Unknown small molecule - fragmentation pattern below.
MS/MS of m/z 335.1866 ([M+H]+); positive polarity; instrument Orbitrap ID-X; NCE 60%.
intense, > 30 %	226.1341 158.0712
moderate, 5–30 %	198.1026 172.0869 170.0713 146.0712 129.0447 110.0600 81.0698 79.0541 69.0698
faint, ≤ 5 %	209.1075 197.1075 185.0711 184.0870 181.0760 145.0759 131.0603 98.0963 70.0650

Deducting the [M+H]+ adduct from the precursor gives 335.1866 - 1.0073 = 334.1793 Da.
With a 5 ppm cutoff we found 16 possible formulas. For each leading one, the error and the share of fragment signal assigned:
C20H22N4O -0.1 ppm, 100%
C17H23FN4O2 -3.5 ppm, 98%
C13H19FN10 +4.5 ppm, 95%
Equal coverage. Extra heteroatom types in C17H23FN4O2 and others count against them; C20H22N4O stands (-0.1 ppm, RDBE 12).
Interpretation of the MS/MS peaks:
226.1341 C14H16N3+, loss of C6H7NO
198.1026 C12H12N3+, loss of C8H11NO
172.0869 C10H10N3+, loss of C10H13NO
158.0712 C9H8N3+, loss of C11H15NO
129.0447 C8H5N2+, loss of C12H18N2O
Suggested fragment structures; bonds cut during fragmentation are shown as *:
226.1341 *CC1CCN(c2ncnc3ccccc23)CC1
198.1026 *CCN(CC*)c1ncnc2ccccc12
129.0447 *c1ncnc2ccccc12
Output: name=4-(4-{[(3-methylpyridin-2-yl)oxy]methyl}piperidin-1-yl)quinazoline; formula=C20H22N4O; smiles=Cc1cccnc1OCC1CCN(c2ncnc3ccccc23)CC1
